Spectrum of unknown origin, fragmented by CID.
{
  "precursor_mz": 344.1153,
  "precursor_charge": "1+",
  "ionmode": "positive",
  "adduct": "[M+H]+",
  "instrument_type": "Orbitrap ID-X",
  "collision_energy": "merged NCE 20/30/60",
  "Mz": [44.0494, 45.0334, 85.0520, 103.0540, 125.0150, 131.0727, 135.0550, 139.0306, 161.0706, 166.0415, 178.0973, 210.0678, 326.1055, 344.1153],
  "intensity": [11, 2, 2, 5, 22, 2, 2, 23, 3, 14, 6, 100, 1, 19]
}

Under [M+H]+, neutral M equals 344.1153 - 1.0073 = 343.1080 Da.
Mass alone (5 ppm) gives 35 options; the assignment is C18H18ClN3O2, error -2.1 ppm, RDBE 11.
Key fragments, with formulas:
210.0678 C11H13ClNO+, loss of C7H6N2O
166.0415 C9H9ClN+, loss of C9H10N2O2
139.0306 C8H8Cl+, loss of C10H11N3O2
125.0150 C7H6Cl+, loss of C11H13N3O2; chlorobenzyl
44.0494 C2H6N+, loss of C16H13ClN2O2
Compound: C(CNC(=O)CCc1cccc(Cl)c1)n1cc(-c2ccoc2)cn1; Formula: C18H18ClN3O2
